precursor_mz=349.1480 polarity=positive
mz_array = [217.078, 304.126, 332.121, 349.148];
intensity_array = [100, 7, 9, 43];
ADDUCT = [M+H]+
FORMULA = C17H18F2N4O2
FRAGMENTS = 332.121 C17H16F2N3O2+, 304.126 C16H16F2N3O+
NEUTRAL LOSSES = H3N (ammonia) to 332.121; CH3NO (formamide (or NH3 + CO)) to 304.126
SMILES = Cc1cc(C)n(-c2ccc(C(=O)N3CC(F)CC3C(N)=O)cc2F)n1
INSTRUMENT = Bruker timsTOF Pro 2
COLLISION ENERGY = 20 eV
CCS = 184.9
